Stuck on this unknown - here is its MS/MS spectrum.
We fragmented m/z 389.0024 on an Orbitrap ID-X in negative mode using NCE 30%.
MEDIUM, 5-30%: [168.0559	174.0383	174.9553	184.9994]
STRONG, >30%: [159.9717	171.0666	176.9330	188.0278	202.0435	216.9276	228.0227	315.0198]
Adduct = [M-H]-
Formula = C17H12Cl2N4OS
Groups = amide; thioether; benzene ring; pyridine; aryl chloride
Smiles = O=C(CSc1ccc(-c2cccnc2)nn1)Nc1cc(Cl)ccc1Cl
